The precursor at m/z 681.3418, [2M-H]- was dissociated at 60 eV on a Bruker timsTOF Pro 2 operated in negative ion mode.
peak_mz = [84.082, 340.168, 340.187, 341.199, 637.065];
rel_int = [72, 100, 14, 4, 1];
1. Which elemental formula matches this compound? C19H23N3O3
2. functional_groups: urea; benzene ring; pyridine
3. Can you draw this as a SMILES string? CC1CN(C(=O)Nc2ccnc(OCc3ccccc3)c2)CCCO1
4. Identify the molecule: N-[2-(benzyloxy)pyridin-4-yl]-2-methyl-1,4-oxazepane-4-carboxamide
